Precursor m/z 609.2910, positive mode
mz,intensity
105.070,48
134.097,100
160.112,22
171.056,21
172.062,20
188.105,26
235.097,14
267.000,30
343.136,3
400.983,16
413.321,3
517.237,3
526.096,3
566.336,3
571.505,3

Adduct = [2M+H]+
Formula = C16H20N2O4
Smiles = CN(CC(=O)O)C(=O)C1CC(=O)N(CCc2ccccc2)C1
Instrument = Bruker timsTOF Pro 2
Collision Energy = 60 eV
Ccs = 233.5
